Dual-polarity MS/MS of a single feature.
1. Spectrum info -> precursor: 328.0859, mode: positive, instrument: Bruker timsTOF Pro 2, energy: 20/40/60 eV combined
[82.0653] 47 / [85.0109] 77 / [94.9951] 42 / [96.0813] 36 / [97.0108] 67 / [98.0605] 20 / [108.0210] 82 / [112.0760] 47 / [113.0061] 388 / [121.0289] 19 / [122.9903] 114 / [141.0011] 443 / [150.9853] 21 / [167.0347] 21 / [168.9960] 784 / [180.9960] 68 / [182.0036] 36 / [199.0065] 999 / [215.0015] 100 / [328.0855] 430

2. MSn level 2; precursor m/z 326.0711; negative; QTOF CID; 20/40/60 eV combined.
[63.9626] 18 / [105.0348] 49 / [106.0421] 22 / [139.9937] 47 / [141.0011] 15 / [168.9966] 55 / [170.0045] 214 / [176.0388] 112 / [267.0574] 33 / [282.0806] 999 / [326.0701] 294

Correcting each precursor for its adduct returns 327.0786 from 328.0859 as [M+H]+; 327.0784 from 326.0711 as [M-H]-.
FORMULA: C14H17NO6S
FRAGMENTS: from the [M+H]+ precursor, 215.0015 C8H7O5S+; 199.0065 C8H7O4S+; 168.9960 C7H5O3S+; 141.0011 C6H5O2S+; 122.9903 C6H3OS+
SMILES: COc1cc(C(=O)O)ccc1S(=O)(=O)N(C1CC1)C1COC1
